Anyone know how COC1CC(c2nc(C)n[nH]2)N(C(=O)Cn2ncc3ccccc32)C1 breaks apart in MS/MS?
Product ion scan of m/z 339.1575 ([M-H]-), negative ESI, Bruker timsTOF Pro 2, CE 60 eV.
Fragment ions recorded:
Mass,int
107.0371,60
117.0449,34
120.0556,13
122.0718,100
132.0566,13
147.0672,51
149.0827,57
181.1094,29
Ion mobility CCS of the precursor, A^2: 182.3
